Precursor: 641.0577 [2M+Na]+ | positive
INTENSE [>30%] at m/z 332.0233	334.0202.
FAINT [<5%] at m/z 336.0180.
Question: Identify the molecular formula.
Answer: C13H12ClN3O2S
Question: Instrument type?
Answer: Bruker timsTOF Pro 2
Question: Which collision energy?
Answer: 40 eV
Question: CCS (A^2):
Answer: 248.9
